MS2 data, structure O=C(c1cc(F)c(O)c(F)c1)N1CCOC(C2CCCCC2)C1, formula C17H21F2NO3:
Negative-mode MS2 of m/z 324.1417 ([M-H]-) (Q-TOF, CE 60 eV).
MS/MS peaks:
80.0069, 3% = C5HF-
100.0136, 6% = C5H2F2-
126.9996, 6% = C6HF2O-
128.0076, 100% = C6H2F2O-
142.0229, 6%
154.0106, 6% = C7H2F2NO-
156.0023, 7% = C7H2F2O2-
157.0104, 4% = C7H3F2O2-
168.0266, 3% = C8H4F2NO-
184.0221, 7% = C8H4F2NO2-
198.0371, 3% = C9H6F2NO2-
324.1420, 3% = C17H20F2NO3-
